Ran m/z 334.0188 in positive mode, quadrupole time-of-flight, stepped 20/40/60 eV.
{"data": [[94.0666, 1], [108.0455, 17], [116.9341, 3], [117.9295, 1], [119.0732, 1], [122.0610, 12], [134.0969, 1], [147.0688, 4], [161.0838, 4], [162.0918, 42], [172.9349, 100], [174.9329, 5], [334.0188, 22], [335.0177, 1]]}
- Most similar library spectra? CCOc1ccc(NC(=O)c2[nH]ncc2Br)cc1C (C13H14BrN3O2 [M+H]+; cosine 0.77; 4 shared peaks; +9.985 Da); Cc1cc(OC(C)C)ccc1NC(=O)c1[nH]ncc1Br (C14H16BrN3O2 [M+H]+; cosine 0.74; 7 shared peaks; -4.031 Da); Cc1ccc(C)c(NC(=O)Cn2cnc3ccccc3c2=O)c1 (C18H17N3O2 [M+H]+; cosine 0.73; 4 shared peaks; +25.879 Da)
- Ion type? [M+H]+
- Write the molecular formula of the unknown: C14H12BrN3O2
- Precursor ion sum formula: C14H13BrN3O2+
- Annotated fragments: 172.9349 C4H2BrN2O+, 162.0918 C10H12NO+, 161.0838 C10H11NO+, 147.0688 C9H9NO+, 122.0610 C7H8NO+
- Deduced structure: C#CCOc1ccc(N(C)C(=O)c2[nH]ncc2Br)cc1
